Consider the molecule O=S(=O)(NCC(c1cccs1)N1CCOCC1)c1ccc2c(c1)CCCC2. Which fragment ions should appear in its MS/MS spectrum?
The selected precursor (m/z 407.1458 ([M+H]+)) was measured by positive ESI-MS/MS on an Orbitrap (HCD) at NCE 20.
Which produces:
88.075	27	C4H10NO+
124.021	11	C6H6NS+
125.029	78	C6H7NS+
140.016	13	C6H6NOS+
195.047	10	C10H11O2S+
320.077	100	C16H18NO2S2+
407.145	26	C20H27N2O3S2+
